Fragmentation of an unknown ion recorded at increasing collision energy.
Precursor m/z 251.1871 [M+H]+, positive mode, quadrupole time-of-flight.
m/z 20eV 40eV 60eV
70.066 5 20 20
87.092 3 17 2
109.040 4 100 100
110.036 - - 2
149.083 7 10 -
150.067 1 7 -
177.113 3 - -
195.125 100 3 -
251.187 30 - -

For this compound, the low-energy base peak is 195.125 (C9H15N4O+) and the high-energy base peak is 109.040 (C5H5N2O+).
FORMULA	C13H22N4O
SMILES	N1(C(=O)c2cc(C)n(C(C)(C)C)n2)CCC(N)C1
NAME	(3R)-1-(1-tert-butyl-5-methyl-1H-pyrazole-3-carbonyl)pyrrolidin-3-amine
